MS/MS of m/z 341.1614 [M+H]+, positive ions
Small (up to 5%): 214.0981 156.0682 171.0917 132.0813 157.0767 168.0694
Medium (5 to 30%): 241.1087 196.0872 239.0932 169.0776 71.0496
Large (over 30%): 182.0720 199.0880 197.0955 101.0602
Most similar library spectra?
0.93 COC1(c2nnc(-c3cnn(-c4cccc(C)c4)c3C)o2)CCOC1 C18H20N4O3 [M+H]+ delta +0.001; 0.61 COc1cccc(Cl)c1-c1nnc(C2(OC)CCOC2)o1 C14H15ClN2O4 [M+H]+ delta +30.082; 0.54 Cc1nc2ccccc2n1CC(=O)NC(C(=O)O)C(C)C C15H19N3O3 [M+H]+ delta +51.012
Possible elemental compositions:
C18H20N4O3 (+1.7 ppm), C15H24ClF3N2O (+3.5 ppm), C15H26F2O4S (+6.3 ppm); 49 CHNOPSFCl formulas within 10 ppm
Which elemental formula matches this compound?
C18H20N4O3
Which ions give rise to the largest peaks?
241.1087 C13H13N4O+, 239.0932 C13H11N4O+, 169.0776 C11H9N2+, 156.0682 C10H8N2+, 101.0602 C5H9O2+, 71.0496 C4H7O+
Equivalents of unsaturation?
11
Anyone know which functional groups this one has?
methoxy, benzene ring, pyrazole
Output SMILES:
COC1(c2nnc(-c3cnn(-c4ccccc4C)c3C)o2)CCOC1
Instrument:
Bruker timsTOF Pro 2
Collision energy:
40 eV
Collision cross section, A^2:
185.2
